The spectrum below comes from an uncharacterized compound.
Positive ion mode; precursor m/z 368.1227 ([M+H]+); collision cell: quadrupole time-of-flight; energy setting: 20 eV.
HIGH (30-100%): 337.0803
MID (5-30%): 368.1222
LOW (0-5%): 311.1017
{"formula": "C17H16F3N3O3", "groups": "amide, benzene ring, pyridine, trifluoromethyl", "smiles": "c1c(C(=O)Nc2cc(C(=O)NC)ccc2C)ccnc1OCC(F)(F)F"}
